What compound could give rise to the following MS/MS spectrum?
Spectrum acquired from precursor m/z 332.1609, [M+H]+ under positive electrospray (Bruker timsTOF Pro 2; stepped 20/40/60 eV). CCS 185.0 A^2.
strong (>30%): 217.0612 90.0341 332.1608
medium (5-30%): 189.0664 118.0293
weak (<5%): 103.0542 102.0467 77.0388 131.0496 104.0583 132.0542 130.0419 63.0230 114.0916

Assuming [M+H]+, what neutral mass results? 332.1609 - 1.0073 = 331.1536 Da.
How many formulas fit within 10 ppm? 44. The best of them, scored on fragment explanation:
C10H21N9O2S -0.8 ppm, 88%
C17H21N3O4 +1.3 ppm, 100%
C15H23F2N3OS +1.9 ppm, 88%
C10H18FN9O3 +5.9 ppm, 89%
C16H24F2NO2P +7.1 ppm, 88%
Record: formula C17H21N3O4; mass accuracy +1.3 ppm; RDBE 9; chosen by fragment support.
Given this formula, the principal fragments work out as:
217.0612 C11H9N2O3+, loss of C6H13NO
189.0664 C10H9N2O2+, loss of C7H13NO2
118.0293 C7H4NO+, loss of C10H18N2O3
90.0341 C6H4N+, loss of C11H18N2O4
Putative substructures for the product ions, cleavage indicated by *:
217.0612 *C(=O)c1cccc(-c2nnc(COC)o2)c1
189.0664 *c1cccc(-c2nnc(COC)o2)c1
Our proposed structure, COCc1nnc(-c2cccc(C(=O)N3CCOCC(C)C3)c2)o1, matches the formula C17H21N3O4.
